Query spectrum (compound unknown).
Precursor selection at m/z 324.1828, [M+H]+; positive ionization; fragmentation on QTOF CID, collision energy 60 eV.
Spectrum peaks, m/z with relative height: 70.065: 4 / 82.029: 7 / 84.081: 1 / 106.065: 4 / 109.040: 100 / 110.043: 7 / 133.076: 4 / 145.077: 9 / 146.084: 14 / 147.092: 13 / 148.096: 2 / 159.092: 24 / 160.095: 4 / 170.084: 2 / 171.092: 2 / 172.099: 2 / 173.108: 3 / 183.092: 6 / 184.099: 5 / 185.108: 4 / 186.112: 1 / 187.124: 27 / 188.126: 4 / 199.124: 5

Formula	C18H21N5O
Name	5-methyl-2-[1-(5-methyl-1H-pyrazole-4-carbonyl)piperidin-3-yl]-1H-1,3-benzodiazole
Smiles	Cc1ccc2[nH]c(C3CCCN(C(=O)c4cn[nH]c4C)C3)nc2c1
